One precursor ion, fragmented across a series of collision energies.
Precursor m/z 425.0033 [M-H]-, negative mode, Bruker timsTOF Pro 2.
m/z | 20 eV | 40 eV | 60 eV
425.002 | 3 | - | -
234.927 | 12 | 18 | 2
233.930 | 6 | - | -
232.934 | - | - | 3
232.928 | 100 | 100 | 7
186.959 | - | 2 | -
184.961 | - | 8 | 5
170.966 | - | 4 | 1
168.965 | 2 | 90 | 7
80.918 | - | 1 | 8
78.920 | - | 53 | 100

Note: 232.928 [C7H6BrO2S-] is the top peak at low CE, replaced by 78.920 [Br-] once the energy is high.
Fragments	232.928 C7H6BrO2S-, 168.965 C7H6Br-, 78.920 Br-
Formula	C14H15BrN6O3S
Smiles	Cc1nc(Cn2nnc(NS(=O)(=O)c3ccc(Br)c(C)c3)c2C)no1
